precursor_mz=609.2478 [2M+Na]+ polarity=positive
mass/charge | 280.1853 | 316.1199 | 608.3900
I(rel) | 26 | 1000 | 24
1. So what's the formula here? C12H23NO5S
2. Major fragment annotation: 316.1199 C12H23NNaO5S+
3. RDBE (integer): 2
4. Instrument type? Bruker timsTOF Pro 2
5. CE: stepped 20/40/60 eV
6. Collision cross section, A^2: 234.2
